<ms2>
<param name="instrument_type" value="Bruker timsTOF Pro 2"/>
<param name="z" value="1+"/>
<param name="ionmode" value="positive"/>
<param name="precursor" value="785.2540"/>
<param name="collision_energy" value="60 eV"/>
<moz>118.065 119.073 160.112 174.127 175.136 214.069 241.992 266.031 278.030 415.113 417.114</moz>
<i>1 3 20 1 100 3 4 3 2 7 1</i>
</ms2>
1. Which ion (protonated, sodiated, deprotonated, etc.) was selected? [2M+H]+
2. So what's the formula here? C19H24N2O3S2
3. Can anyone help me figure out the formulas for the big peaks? 266.031 C12H12NO2S2+; 175.136 C12H17N+; 160.112 C11H14N+
4. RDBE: 9
5. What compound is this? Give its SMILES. CC(=O)NCc1ccc(S(=O)(=O)N2CCc3cc(C(C)(C)C)ccc32)s1
